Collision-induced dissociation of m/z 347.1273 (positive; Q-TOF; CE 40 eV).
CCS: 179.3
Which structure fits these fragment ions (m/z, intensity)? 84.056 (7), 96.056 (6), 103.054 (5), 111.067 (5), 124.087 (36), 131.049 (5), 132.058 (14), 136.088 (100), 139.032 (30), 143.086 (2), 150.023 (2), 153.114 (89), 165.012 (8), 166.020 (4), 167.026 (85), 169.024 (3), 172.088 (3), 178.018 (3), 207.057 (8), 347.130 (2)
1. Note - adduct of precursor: [M+H]+
2. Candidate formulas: C17H19ClN4O2 (+1.1 ppm), C12H22ClF3N4S (-1.6 ppm), C10H22N2O11 (-6.7 ppm), C10H24ClFN6S2 (+6.9 ppm); 87 CHNOPSFCl formulas within 10 ppm
3. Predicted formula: C17H19ClN4O2
4. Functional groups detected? amide, benzene ring, aryl chloride
5. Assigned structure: Cc1nnc(CNC(=O)C2CCOc3ccc(Cl)cc32)n1C1CC1
